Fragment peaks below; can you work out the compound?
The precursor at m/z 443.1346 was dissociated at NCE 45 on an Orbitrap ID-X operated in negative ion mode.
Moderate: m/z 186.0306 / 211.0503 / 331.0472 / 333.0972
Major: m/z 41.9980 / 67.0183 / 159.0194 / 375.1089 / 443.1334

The [M-H]- assignment implies a neutral mass of 443.1346 + 1.0073 = 444.1419 Da.
Candidate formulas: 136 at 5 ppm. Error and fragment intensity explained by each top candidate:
C16H25Cl2F3N6O -0.1 ppm, 94%
C17H17FN10O4 +0.1 ppm, 94%
C18H21N8O4P -1.0 ppm, 94%
C19H21ClN8O3 -1.4 ppm, 94%
C24H20N4O5 -3.4 ppm, 100%
The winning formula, C24H20N4O5, shows a -3.4 ppm deviation and RDBE 17.
Diagnostic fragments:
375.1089 C20H15N4O4-, loss of C4H4O
333.0972 C18H13N4O3-, loss of C6H6O2
211.0503 C12H7N2O2-, loss of C12H12N2O3
186.0306 C9H4N3O2-, loss of C15H15NO3
159.0194 C8H3N2O2-, loss of C16H16N2O3
67.0183 C4H3O-, loss of C20H16N4O4
41.9980 CNO-, loss of C23H19N3O4; cyanate
Likely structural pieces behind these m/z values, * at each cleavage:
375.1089 *C(=O)Nc1cccc(-c2nc(-c3ccc4c(c3)N(CCC)C(=O)CO4)no2)c1
333.0972 *CCN1C(=O)COc2ccc(-c3noc(-c4cccc(N*)c4)n3)cc21
186.0306 *C(=O)Nc1cccc(-c2nc(*)no2)c1
67.0183 *c1ccco1
Spectrum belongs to N-{3-[3-(3-OXO-4-PROPYL-3,4-DIHYDRO-2H-1,4-BENZOXAZIN-6-YL)-1,2,4-OXADIAZOL-5-YL]PHENYL}FURAN-2-CARBOXAMIDE (C24H20N4O5); structure given as CCCN1C(=O)COc2ccc(-c3noc(-c4cccc(NC(=O)c5ccco5)c4)n3)cc21.
